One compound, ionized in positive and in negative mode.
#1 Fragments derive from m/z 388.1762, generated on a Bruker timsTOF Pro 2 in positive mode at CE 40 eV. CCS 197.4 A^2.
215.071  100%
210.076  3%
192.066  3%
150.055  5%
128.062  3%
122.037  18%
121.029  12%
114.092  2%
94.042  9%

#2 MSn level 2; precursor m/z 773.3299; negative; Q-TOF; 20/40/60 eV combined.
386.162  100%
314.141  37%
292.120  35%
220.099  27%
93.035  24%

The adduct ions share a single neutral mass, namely 387.1689 from 388.1762 as [M+H]+; 387.1686 from 773.3299 as [2M-H]-.
FORMULA: C21H25NO6
FRAGMENTS: from the [2M-H]- precursor, 386.162 C21H24NO6-; 314.141 C18H20NO4-; 292.120 C15H18NO5-; 220.099 C12H14NO3-; 93.035 C6H5O-
NAME: 3-{1-[5-methyl-4-(phenoxymethyl)furan-2-yl]-N-(oxan-4-yl)formamido}propanoic acid
SMILES: Cc1oc(C(=O)N(CCC(=O)O)C2CCOCC2)cc1COc1ccccc1
